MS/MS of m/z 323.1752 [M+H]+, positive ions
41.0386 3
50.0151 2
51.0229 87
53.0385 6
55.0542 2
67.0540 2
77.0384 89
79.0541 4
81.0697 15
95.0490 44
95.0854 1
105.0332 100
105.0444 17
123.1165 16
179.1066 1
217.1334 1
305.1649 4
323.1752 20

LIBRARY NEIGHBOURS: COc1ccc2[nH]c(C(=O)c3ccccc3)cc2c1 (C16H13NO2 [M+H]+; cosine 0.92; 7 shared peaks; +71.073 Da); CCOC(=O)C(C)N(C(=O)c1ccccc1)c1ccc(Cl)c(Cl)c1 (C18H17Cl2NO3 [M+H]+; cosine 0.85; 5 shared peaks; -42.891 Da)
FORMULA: C20H22N2O2
FRAGMENTS: 105.0332 C7H5O+; 95.0490 C6H7O+; 81.0697 C6H9+; 77.0384 C6H5+; 51.0229 C4H3+
SMILES: CC1CN(C(=O)c2ccccc2)C(C)CN1C(=O)c1ccccc1
INSTRUMENT: Orbitrap ID-X, MSn scans merged into one pseudo-MS2
COLLISION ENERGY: NCE 20/30/40/45/60 merged
